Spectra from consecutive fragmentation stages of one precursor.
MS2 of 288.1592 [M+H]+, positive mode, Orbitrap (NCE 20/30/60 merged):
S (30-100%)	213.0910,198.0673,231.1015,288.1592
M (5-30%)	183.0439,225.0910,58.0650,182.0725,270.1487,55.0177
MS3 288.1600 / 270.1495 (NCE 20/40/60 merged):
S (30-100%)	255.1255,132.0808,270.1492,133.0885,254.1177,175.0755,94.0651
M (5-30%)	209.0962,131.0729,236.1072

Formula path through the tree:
C17H22NO3+, minus H2O gives C17H20NO2+
{"formula": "C17H21NO3", "class": "Alkaloids and derivatives > Amaryllidaceae alkaloids > Galanthamine-type amaryllidaceae alkaloids", "np_class": "Alkaloids; Tyrosine alkaloids; Amarylidaceae alkaloids", "smiles": "COc1ccc2c3c1OC1CC(O)C=CC31CCN(C)C2", "name": "galanthamine", "reported_from": "Narcissus confusus, Lycoris sanguinea, Lycoris radiata, Leucojum aestivum and others"}
